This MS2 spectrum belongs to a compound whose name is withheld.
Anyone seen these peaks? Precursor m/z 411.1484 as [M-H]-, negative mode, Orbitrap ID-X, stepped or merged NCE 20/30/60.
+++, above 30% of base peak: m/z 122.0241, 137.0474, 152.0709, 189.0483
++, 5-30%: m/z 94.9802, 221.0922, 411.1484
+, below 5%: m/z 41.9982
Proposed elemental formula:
C21H24N4O3S
Putative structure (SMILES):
COc1cccc(NC(=O)NCCn2nc(-c3ccsc3)cc2C2CC2)c1OC
